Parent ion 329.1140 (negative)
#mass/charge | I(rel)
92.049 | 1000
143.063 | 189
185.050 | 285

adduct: [M-H]-
formula: C18H14N6O
fragments: 143.063 C9H7N2-; 92.049 C6H6N-
smiles: O=C(Nc1cccc(-c2nnc[nH]2)c1)c1ccn(-c2ccccc2)n1
instrument: Bruker timsTOF Pro 2
collision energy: 60 eV
ccs: 203.5
